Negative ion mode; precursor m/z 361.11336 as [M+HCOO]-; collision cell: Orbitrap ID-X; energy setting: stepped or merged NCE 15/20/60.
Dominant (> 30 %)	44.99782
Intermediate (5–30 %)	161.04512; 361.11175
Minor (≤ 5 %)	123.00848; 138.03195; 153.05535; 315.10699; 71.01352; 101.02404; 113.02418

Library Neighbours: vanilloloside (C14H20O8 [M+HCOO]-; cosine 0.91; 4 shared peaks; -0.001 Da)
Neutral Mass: 316.1158
Candidate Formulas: C8H21FN6O2S2 (0.0 ppm), C14H20O8 (-2.1 ppm), C11H20N6OS2 (+3.7 ppm); 26 CHNOPSFCl formulas within 5 ppm
Formula: C14H20O8
Fragments: 161.04512 C6H9O5-, 138.03195 C7H6O3-, 123.00848 C6H3O3-, 44.99782 CHO2-
Rdbe: 5
Class: Organooxygen compounds / Carbohydrates and carbohydrate conjugates
Name: 3,4-Dimethoxyphenyl beta-D-glucoside
Smiles: COc1ccc(OC2OC(CO)C(O)C(O)C2O)cc1OC
